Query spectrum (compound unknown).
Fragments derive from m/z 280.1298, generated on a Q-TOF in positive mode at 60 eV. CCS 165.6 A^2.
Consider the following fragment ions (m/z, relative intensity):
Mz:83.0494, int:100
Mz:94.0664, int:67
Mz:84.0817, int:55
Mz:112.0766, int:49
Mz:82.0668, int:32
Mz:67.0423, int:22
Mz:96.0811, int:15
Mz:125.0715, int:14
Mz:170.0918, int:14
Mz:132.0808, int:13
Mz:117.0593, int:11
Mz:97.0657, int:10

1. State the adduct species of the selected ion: [M+H]+
2. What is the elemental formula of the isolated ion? C13H18N3O4+
3. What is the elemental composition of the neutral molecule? C13H17N3O4
4. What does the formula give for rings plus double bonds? 7
5. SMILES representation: O=C(C1C2COCC21)N1CCC(c2n[nH]c(=O)o2)CC1
